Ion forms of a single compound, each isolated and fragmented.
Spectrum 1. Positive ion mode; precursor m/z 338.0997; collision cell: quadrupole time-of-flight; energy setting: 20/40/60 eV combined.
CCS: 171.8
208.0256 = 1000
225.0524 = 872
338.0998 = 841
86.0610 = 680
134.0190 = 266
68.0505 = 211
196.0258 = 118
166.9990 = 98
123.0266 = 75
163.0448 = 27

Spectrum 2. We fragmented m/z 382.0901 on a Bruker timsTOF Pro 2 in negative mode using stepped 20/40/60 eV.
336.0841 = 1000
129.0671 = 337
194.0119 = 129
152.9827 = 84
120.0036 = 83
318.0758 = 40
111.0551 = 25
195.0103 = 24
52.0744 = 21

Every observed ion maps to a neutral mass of 337.0924 from 338.0997 as [M+H]+, 337.0919 from 382.0901 as [M+HCOO]-.
FORMULA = C15H19N3O2S2
FRAGMENTS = from the [M+HCOO]- precursor, 336.0841 C15H18N3O2S2-, 318.0758 C15H16N3OS2-, 194.0119 C9H8NS2-, 129.0671 C5H9N2O2-
SMILES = n1c(-c2ccc(CCNC(=O)C3CC(O)CN3)s2)csc1C
